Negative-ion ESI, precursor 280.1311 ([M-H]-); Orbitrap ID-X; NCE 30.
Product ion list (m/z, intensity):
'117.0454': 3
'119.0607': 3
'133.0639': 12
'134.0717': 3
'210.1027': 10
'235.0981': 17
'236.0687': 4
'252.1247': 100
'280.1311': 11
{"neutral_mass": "281.1389", "precursor_ion": "C14H14N7-", "fragments": "252.1247 C14H14N5-, 235.0981 C14H11N4-, 134.0717 C7H8N3-, 133.0639 C7H7N3-", "neutral_losses": "N2 (nitrogen) to 252.1247", "formula": "C14H15N7", "rdbe": "11", "class": "Benzene and substituted derivatives / Phenylhydrazines", "groups": "aniline nitrogen, benzene ring", "smiles": "N=C(N)c1ccc(N=NNc2ccc(C(=N)N)cc2)cc1", "name": "Diminazene"}
